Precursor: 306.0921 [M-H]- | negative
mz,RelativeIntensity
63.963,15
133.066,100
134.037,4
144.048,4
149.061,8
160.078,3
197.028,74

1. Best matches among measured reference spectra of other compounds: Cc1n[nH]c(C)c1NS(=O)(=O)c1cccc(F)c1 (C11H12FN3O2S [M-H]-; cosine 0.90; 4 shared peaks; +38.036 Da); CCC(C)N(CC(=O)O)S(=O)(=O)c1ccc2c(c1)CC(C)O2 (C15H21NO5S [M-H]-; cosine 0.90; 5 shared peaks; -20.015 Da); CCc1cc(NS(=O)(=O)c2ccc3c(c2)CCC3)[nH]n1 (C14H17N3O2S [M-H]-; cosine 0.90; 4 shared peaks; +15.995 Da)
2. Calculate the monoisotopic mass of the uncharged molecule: 307.0991
3. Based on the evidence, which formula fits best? C14H17N3O3S
4. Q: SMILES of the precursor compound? CCn1cc(NS(=O)(=O)c2ccc3c(c2)CC(C)O3)cn1
5. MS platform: Bruker timsTOF Pro 2
6. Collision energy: 60 eV
7. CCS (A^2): 175.1
